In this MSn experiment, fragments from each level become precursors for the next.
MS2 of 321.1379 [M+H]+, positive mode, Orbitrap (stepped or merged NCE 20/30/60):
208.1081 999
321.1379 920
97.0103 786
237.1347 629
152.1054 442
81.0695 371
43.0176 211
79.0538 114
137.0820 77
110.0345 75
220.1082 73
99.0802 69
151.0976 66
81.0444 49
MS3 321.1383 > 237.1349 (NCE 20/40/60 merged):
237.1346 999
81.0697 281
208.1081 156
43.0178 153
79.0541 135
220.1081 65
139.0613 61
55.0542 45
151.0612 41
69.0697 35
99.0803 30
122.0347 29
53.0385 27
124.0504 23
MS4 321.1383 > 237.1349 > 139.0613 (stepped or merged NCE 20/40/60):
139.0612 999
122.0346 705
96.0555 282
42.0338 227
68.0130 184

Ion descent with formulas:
C15H21N4O2S+ -(C4H4S)-> C11H17N4O2+ -(C6H10O)-> C5H7N4O+
Q: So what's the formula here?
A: C15H20N4O2S
Q: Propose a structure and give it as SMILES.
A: O=C(NCc1cccs1)Nc1cnn(CC2CCCCO2)c1
